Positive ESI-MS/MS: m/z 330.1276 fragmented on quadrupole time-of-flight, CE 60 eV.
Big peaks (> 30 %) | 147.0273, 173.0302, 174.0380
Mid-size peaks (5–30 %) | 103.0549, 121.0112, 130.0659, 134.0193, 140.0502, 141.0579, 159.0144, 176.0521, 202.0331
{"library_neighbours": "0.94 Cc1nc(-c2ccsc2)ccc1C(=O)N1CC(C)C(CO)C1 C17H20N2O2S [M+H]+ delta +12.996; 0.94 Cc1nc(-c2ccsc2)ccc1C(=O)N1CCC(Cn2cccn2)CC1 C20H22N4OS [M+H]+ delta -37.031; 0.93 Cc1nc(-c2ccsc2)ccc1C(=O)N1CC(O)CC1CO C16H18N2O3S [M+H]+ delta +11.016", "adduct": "[M+H]+", "formula": "C17H19N3O2S", "fragments": "202.0331 C11H8NOS+; 176.0521 C10H10NS+; 174.0380 C10H8NS+; 173.0302 C10H7NS+; 159.0144 C9H5NS+", "smiles": "c1cc(-c2ccsc2)nc(C)c1C(=O)N1CCC(C(N)=O)CC1", "name": "1-[2-methyl-6-(thiophen-3-yl)pyridine-3-carbonyl]piperidine-4-carboxamide"}
